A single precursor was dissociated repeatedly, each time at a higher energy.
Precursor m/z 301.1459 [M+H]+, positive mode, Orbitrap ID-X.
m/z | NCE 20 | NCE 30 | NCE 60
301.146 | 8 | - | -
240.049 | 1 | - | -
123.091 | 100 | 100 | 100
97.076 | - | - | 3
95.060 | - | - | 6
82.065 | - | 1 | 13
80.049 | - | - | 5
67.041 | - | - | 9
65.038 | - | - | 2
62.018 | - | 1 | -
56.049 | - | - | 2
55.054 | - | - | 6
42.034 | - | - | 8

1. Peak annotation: 123.091 C7H11N2+
2. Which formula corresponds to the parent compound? C16H17FN4O
3. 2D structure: Cc1cc(C)n(C(C)c2nc(-c3ccc(F)c(C)c3)no2)n1
